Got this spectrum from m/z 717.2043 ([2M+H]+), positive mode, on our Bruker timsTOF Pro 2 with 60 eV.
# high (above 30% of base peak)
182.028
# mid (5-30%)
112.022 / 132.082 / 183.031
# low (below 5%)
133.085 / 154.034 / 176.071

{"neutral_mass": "358.0987", "formula": "C18H18N2O4S", "smiles": "CC(=O)NCc1ccc(C(=O)N2Cc3ccccc3CC2C(=O)O)s1"}
